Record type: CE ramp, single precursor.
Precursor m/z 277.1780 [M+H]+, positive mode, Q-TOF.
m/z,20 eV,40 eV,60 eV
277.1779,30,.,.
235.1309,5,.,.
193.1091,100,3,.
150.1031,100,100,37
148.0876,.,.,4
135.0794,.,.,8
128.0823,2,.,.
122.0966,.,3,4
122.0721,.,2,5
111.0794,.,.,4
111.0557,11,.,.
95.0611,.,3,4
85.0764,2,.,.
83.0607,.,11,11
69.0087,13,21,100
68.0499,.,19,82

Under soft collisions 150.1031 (C8H12N3+) leads; under hard collisions 69.0087 (C2HN2O+) leads.
Fragments	150.1031 C8H12N3+; 111.0557 C5H7N2O+; 83.0607 C4H7N2+; 69.0087 C2HN2O+; 68.0499 C4H6N+
Formula	C13H20N6O
Smiles	n12nc(CC)nc1C(Nc1nc(C(C)C)no1)CCC2
